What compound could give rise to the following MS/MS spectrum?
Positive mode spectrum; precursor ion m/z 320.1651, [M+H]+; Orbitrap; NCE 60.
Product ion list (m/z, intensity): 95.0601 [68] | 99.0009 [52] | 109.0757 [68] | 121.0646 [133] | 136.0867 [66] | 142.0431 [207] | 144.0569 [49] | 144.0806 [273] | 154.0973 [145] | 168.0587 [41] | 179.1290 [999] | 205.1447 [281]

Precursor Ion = C14H22N7S+
Formula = C14H21N7S
Rdbe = 8
Smiles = Cc1cc(N(C)C)nc(N2CCN(c3nnc(C)s3)CC2)n1
